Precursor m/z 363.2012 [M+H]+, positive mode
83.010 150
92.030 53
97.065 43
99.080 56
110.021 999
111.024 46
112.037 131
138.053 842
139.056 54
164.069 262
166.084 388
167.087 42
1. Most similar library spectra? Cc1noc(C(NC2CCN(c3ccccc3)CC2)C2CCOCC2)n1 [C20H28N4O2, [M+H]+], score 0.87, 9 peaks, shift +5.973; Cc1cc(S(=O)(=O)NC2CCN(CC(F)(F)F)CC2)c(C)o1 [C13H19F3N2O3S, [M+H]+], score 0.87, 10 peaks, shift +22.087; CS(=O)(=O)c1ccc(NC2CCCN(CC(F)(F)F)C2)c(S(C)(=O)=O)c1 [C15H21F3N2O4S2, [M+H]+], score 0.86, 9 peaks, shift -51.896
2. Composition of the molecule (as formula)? C16H25F3N4O2
3. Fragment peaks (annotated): 166.084 C7H11F3N+, 164.069 C7H9F3N+, 138.053 C5H7F3N+, 112.037 C3H5F3N+, 110.021 C3H3F3N+, 99.080 C6H11O+, 92.030 C3H4F2N+, 83.010 C2H2F3+
4. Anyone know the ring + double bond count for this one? 5
5. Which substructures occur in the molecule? secondary amine; tertiary amine; piperidine; trifluoromethyl
6. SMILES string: C1CN(CC(F)(F)F)CCC1NC(c1nc(C)no1)C1CCOCC1
7. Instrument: Bruker timsTOF Pro 2
8. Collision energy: 60 eV
9. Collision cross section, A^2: 177.7
